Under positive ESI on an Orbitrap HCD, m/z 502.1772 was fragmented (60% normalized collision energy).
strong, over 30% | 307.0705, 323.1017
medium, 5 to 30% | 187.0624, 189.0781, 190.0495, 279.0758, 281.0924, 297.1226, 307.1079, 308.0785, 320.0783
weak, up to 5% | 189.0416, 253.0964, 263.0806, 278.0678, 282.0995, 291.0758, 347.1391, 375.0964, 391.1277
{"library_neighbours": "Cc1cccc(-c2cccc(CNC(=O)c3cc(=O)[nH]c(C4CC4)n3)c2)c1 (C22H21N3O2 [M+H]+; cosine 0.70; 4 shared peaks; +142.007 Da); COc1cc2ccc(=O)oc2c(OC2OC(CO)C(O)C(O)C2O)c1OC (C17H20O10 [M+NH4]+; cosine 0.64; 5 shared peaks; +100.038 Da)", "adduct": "[M+H]+", "candidate_formulas": "C28H24FN3O5 (-0.2 ppm), C13H32Cl2F2N9O3P (-2.3 ppm), C27H27F3NO3P (+3.7 ppm), C15H28F5N5O6S (+3.7 ppm), C18H31ClF2N5O5P (-4.0 ppm); 175 CHNOPSFCl formulas within 5 ppm", "formula": "C28H24FN3O5", "fragments": "323.1017 C18H15N2O4+; 307.0705 C17H11N2O4+; 297.1226 C17H17N2O3+", "class": "Organic oxygen compounds > Organooxygen compounds > Ethers", "smiles": "c1(OC)cc2c(Oc3ccc(NC(=O)C4(C(=O)Nc5ccc(F)cc5)CC4)cc3)ccnc2cc1OC", "name": "Cabozantinib"}
